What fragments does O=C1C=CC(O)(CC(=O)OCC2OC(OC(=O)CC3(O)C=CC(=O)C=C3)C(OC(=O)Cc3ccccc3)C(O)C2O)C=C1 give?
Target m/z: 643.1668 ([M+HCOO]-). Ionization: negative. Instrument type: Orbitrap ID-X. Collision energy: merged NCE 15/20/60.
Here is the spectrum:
59.014 (7, C2H3O2-), 91.055 (11, C7H7-), 95.050 (7, C6H7O-), 108.022 (12, C6H4O2-), 113.025 (5, C5H5O3-), 117.035 (7, C8H5O-), 121.029 (18, C7H5O2-), 123.045 (13, C7H7O2-), 135.045 (11, C8H7O2-), 143.035 (6, C6H7O4-), 149.024 (100, C8H5O3-), 159.045 (20, C10H7O2-), 167.035 (26, C8H7O4-), 189.056 (6, C11H9O3-), 191.035 (6, C10H7O4-), 255.065 (6, C15H11O4-)
